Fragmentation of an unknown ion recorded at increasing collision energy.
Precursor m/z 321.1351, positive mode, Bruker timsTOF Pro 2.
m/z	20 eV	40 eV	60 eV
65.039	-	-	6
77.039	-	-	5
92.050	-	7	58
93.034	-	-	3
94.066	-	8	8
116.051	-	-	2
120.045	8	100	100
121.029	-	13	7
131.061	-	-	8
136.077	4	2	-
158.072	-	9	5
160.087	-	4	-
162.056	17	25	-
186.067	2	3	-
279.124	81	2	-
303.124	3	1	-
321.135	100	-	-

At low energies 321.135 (C18H17N4O2+) dominates the spectrum; 120.045 (C7H6NO+) does so at high energies.
Adduct: [M+H]+
Fragments: 279.124 C16H15N4O+, 162.056 C9H8NO2+, 120.045 C7H6NO+, 92.050 C6H6N+
Formula: C18H16N4O2
Name: 4-acetamido-N-[4-(1H-pyrazol-3-yl)phenyl]benzamide
Smiles: CC(=O)Nc1ccc(C(=O)Nc2ccc(-c3cc[nH]n3)cc2)cc1
